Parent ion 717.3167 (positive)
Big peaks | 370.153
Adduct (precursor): [2M+Na]+
Mass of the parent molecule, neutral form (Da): 347.1634
Formula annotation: C21H21N3O2
Annotate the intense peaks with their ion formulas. 370.153 C21H21N3NaO2+
Instrument: Bruker timsTOF Pro 2
Collision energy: 40 eV
Collision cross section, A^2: 265.7
